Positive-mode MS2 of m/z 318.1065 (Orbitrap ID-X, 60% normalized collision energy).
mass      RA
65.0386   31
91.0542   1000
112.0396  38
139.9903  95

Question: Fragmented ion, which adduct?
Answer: [M+H]+
Question: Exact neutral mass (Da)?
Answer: 317.0987
Question: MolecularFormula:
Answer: C19H15N3S
Question: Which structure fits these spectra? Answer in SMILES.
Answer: c1ccc(CNc2nnc(-c3cccs3)c3ccccc23)cc1
